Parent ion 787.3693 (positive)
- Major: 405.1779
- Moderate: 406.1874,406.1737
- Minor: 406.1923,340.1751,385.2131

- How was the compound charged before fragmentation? [2M+Na]+
- Mass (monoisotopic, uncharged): 382.1893
- MolecularFormula: C22H26N2O4
- Formula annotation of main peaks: 405.1779 C22H26N2NaO4+
- Which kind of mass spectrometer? Bruker timsTOF Pro 2
- Which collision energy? stepped 20/40/60 eV
- CCS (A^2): 281.7
